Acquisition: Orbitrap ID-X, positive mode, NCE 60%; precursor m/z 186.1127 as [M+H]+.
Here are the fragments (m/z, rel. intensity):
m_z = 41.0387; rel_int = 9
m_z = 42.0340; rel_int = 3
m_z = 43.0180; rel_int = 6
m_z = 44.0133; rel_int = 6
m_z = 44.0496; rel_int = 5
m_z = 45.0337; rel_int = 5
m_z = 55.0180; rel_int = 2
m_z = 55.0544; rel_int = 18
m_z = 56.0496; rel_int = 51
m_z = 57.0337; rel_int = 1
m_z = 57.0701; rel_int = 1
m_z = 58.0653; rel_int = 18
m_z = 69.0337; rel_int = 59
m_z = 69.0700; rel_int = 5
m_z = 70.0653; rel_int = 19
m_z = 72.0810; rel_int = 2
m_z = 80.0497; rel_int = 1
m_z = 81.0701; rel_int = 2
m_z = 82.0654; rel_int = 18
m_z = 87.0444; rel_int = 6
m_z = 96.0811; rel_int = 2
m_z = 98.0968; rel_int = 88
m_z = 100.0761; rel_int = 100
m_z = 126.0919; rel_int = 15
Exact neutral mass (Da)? 185.1052
Precursor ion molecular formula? C9H16NO3+
Annotated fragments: 100.0761 C5H10NO+, 98.0968 C6H12N+, 69.0337 C4H5O+
Which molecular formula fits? C9H15NO3
double_bond_equivalents: 3
Substructures: carboxylic acid, lactam
Deduced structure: CC(CC(=O)O)N1CCCCC1=O
